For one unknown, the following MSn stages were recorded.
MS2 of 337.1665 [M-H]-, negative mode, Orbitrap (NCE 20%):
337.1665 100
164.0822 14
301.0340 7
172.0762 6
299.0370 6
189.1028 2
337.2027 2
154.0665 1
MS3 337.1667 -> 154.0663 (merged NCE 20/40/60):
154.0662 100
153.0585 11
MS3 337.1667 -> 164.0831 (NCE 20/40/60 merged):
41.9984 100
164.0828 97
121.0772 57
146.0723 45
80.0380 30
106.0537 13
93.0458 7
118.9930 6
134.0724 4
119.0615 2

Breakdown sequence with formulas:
C19H21N4O2- -(C8H13N3O2)-> C11H8N-
C19H21N4O2- -(C11H11NO)-> C8H10N3O-
formula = C19H22N4O2
smiles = c12ccccc1c(CC(CO)NC(=O)C1CCc3nccn3C1)c[nH]2
